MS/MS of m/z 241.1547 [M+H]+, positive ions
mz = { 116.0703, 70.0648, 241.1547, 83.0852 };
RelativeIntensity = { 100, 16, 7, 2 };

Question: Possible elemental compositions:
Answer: C12H20N2O3 (+0.1 ppm), C10H22F2N2S (+1.0 ppm), C6H21N6O2P (+4.4 ppm), C9H21FN2O4 (-4.6 ppm); 5 CHNOPSFCl formulas within 5 ppm
Question: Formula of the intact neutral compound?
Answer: C12H20N2O3
Question: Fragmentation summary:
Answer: 116.0703 C5H10NO2+; 70.0648 C4H8N+
Question: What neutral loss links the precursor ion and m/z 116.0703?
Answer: C7H11NO
Question: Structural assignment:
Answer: O=C(O)C1CCCN1C(=O)NC1CCCCC1
Question: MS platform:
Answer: Orbitrap ID-X
Question: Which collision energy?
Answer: 20% (normalized)
